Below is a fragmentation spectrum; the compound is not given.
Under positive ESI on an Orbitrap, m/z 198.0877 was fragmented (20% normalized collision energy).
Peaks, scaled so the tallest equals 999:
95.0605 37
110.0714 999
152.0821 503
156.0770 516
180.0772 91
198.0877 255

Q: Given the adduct [M+H]+, what is the neutral mass? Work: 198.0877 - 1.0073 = 197.0804 Da.
The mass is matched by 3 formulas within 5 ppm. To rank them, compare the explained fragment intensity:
C8H11N3O3 +1.9 ppm, 100%
C6H13F2N3S +3.0 ppm, 0%
C5H12FN3O4 -3.9 ppm, 0%
Evidence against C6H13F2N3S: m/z 152.0821 is matched only by C7H10N3O+ from C8H11N3O3.
Note: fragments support C8H11N3O3 best. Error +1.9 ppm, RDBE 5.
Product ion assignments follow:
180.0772 C8H10N3O2+, loss of water (H2O)
156.0770 C6H10N3O2+, loss of ketene (C2H2O)
152.0821 C7H10N3O+, loss of formic acid (or H2O + CO) (CH2O2)
110.0714 C5H8N3+, loss of C3H4O3; histidine immonium
95.0605 C5H7N2+, loss of C3H5NO3
Annotated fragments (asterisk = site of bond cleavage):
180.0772 *C(=O)C(Cc1cnc[nH]1)NC(C)=O
156.0770 *NC(Cc1cnc[nH]1)C(=O)O
152.0821 *C(Cc1cnc[nH]1)NC(C)=O
110.0714 *NC(*)Cc1cnc[nH]1
Record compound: N-Acetyl-L-histidine [C8H11N3O3] CC(=O)NC(Cc1cnc[nH]1)C(=O)O
Assign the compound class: Organic acids and derivatives > Carboxylic acids and derivatives > Amino acids, peptides, and analogues
Where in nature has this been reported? Caenorhabditis elegans
